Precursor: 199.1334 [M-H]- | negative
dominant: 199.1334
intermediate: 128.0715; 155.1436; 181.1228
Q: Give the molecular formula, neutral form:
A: C11H20O3
Q: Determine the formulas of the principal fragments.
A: 181.1228 C11H17O2-, 155.1436 C10H19O-
Q: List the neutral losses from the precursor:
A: H2O (water) to 181.1228, CO2 (carbon dioxide) to 155.1436
Q: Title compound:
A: 3-(3,3-dimethylbutyl)-3-hydroxycyclobutane-1-carboxylic acid
Q: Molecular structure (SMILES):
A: CC(C)(C)CCC1(O)CC(C(=O)O)C1
Q: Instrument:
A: Orbitrap ID-X
Q: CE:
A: 20% (normalized)
